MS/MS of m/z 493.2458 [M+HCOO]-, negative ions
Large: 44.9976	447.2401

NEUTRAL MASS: 448.2474
FORMULA: C26H32N4O3
FRAGMENTS: 447.2401 C26H31N4O3-
SMILES: c1(C)cccc(N2CCN(C(=O)C3CC(=O)N(c4cccc(NC(=O)C(C)C)c4)C3)CC2)c1
NAME: 2-METHYL-N-(3-{4-[4-(3-METHYLPHENYL)PIPERAZINE-1-CARBONYL]-2-OXOPYRROLIDIN-1-YL}PHENYL)PROPANAMIDE
INSTRUMENT: Orbitrap ID-X
COLLISION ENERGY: 15% (normalized)
